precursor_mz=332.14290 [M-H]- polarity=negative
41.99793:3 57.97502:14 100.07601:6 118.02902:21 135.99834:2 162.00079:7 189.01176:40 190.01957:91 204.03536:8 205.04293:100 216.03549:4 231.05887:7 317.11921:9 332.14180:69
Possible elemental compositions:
C10H26ClFN5O2P (+1.5 ppm), C10H20FN9OS (+1.9 ppm), C17H23N3O2S (-2.8 ppm), C9H25ClFN7OS (-3.6 ppm), C10H23N9S2 (-4.8 ppm); 25 CHNOPSFCl formulas within 5 ppm
Based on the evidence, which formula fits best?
C17H23N3O2S
Formula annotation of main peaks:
317.11921 C16H19N3O2S-, 205.04293 C10H9N2OS-, 204.03536 C10H8N2OS-, 190.01957 C9H6N2OS-, 189.01176 C9H5N2OS-
What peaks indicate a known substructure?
41.99793 = cyanate
Give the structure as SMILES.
COc1ccc(-c2cnc(SCCNC(=O)C(C)(C)C)[nH]2)cc1
MS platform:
Orbitrap ID-X
Collision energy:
merged NCE 20/30/60
